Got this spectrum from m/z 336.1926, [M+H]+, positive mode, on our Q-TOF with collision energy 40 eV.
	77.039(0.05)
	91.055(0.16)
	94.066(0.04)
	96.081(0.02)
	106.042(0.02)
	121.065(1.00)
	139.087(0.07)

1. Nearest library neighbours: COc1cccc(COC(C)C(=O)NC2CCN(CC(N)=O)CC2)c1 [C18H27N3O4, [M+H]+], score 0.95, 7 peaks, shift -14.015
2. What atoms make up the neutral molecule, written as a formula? C17H25N3O4
3. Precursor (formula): C17H26N3O4+
4. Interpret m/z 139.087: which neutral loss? C10H15NO3
5. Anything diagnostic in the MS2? 91.055 = benzyl/tropylium; 77.039 = phenyl
6. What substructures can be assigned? amide; methoxy; tertiary amine; benzene ring; piperidine
7. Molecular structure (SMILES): COc1cccc(COCC(=O)NC2CCN(CC(N)=O)CC2)c1
